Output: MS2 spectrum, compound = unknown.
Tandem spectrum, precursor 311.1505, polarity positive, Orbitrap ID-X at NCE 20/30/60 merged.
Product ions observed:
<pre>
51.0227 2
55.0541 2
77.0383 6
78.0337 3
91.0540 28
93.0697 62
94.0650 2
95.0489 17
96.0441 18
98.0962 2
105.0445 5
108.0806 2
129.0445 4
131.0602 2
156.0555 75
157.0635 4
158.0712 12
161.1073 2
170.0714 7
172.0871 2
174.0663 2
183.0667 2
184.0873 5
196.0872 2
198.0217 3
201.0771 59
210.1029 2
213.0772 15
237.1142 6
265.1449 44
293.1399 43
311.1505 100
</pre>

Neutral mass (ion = [M+H]+): 311.1505 - 1.0073 = 310.1432 Da.
Against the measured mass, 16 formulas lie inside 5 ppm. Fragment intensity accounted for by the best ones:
C8H20FN8O2P +0.4 ppm, 97%
C17H18N4O2 +0.8 ppm, 99%
C9H22N6O4S +2.9 ppm, 67%
The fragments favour C17H18N4O2 (+0.8 ppm; RDBE 11).
Sub-formulas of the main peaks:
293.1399 C17H17N4O+, loss of water (H2O)
265.1449 C16H17N4+, loss of CH2O2
213.0772 C11H9N4O+, loss of C6H10O
201.0771 C10H9N4O+, loss of C7H10O
156.0555 C9H6N3+, loss of C8H13NO2
96.0441 C5H6NO+, loss of C12H13N3O
95.0489 C6H7O+, loss of C11H12N4O
93.0697 C7H9+, loss of C10H10N4O2
91.0540 C7H7+, loss of C10H12N4O2
Annotation: c1cccc(-c2nccc(C(=O)N3CCC4CCC(O)C43)n2)n1, C17H18N4O2
